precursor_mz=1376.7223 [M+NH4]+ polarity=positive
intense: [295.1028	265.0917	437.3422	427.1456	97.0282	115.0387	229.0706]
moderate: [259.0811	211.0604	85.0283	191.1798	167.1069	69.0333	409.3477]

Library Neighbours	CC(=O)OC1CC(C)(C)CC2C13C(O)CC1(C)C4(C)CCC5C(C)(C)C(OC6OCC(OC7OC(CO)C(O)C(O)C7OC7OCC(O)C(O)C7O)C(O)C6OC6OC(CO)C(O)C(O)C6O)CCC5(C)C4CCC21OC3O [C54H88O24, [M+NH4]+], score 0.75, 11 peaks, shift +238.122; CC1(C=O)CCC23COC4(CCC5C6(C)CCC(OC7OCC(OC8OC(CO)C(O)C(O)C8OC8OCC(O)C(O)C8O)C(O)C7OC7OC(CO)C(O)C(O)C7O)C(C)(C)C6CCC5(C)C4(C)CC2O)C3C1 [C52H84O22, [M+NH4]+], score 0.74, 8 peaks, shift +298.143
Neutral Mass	1358.6871
Formula	C67H106O28
Fragments	295.1028 C11H19O9+; 265.0917 C10H17O8+; 97.0282 C5H5O2+
Class	Terpene glycosides
Smiles	C=CC(C)(O)CCC=C(C)C(=O)OC1CC2(C(=O)O)CCC3(C)C(=CCC4C5(C)CCC(OC6OC(COC7OCC(O)C(O)C7O)C(O)C(OC7OCC(O)C(O)C7O)C6OC6OC(CO)C(O)C(O)C6OC6OCC(O)C(O)C6O)C(C)(C)C5CCC43C)C2CC1(C)C
Instrument	Orbitrap ID-X
Collision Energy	stepped or merged NCE 15/20/60
